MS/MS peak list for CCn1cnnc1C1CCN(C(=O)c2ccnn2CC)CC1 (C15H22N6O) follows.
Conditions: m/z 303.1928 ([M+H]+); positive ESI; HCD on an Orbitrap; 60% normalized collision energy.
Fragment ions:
[95.0237, 999] = C4H3N2O+,
[123.0550, 846] = C6H7N2O+,
[113.0343, 266],
[136.0867, 126] = C7H10N3+,
[181.1447, 123] = C9H17N4+,
[207.1241, 94] = C10H15N4O+,
[164.1181, 82] = C9H14N3+,
[82.0648, 60] = C5H8N+,
[98.0710, 38] = C4H8N3+,
[179.0928, 30] = C8H11N4O+,
[108.0553, 25] = C5H6N3+
